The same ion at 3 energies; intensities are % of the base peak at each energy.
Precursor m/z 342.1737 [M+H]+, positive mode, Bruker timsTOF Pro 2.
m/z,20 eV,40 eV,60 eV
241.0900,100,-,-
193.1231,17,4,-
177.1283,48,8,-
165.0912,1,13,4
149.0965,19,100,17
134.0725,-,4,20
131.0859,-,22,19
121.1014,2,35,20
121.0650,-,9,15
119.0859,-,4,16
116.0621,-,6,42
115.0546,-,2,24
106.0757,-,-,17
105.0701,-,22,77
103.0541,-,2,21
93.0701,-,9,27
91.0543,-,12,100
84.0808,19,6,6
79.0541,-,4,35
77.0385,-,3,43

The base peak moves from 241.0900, C12H17O3S+, at the lowest energy to 91.0543, C7H7+, at the highest.
formula: C17H27NO4S
smiles: CCOc1cc(C)c(S(=O)(=O)NCC2CCCO2)cc1C(C)C
